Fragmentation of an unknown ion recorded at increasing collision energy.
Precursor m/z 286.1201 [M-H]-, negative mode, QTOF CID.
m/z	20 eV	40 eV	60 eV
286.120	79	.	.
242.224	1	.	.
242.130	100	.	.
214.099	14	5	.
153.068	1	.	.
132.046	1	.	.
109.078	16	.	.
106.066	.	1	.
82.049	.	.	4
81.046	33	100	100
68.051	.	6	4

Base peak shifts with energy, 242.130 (C14H16N3O-) first, then 81.046 (C4H5N2-) at the top of the ramp.
Q: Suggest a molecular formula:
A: C15H17N3O3
Q: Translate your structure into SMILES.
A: C(=O)(Nc1ccc(C)cc1C(=O)O)c1cc(C)nn1CC
